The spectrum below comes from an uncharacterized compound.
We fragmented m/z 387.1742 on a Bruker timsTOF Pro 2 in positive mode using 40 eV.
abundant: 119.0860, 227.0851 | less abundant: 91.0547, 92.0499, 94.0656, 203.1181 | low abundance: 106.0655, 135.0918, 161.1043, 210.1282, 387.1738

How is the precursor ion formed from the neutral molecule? [M+H]+. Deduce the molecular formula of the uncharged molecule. C21H26N2O3S. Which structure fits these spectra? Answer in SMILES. N(Cc1cccnc1)(C(=O)CC(C)(C)c1ccccc1)C1CCS(=O)(=O)C1.
